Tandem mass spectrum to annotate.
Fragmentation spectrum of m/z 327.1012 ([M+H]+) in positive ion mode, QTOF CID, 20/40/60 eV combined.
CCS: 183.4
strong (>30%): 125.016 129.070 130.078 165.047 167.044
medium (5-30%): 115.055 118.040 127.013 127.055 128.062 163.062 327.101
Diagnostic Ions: 125.016 = chlorobenzyl
Formula: C17H15ClN4O
Rdbe: 12
Smiles: O=C(NC(c1ccc(Cl)cc1)C1CC1)c1nccn2ccnc12
